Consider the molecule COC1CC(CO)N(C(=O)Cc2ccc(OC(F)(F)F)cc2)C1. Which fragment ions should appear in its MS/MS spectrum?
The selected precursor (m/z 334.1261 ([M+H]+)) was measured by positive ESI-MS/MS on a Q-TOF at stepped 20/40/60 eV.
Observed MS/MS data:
80.0505	4
82.0663	17
100.0766	13
109.0456	13
114.0923	33
132.1028	49
175.0374	87
316.1165	58
334.1272	100
Ion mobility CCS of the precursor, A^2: 173.2
